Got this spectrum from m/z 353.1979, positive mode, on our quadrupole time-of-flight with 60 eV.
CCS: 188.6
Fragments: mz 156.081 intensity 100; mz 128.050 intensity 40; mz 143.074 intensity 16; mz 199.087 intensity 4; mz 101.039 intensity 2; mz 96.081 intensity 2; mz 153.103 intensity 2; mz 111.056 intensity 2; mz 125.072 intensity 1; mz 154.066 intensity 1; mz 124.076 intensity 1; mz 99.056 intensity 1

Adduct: [M+H]+
Formula: C20H24N4O2
Smiles: CN1CC2C(CCCN2C(=O)NCCc2ccc3ccccc3n2)C1=O
